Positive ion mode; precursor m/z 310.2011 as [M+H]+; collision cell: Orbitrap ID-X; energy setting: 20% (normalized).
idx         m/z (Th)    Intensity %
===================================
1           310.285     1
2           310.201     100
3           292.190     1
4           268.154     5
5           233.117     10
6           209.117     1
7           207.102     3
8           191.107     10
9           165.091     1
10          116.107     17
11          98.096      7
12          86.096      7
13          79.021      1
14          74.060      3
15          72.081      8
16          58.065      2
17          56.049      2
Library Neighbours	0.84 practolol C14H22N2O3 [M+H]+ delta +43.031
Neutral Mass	309.1940
Formula	C17H27NO4
Class	Benzenoids > Phenol esters
Smiles	CC(=O)Oc1c(C)cc(OCC(O)CNC(C)C)c(C)c1C
Name	Metipranolol
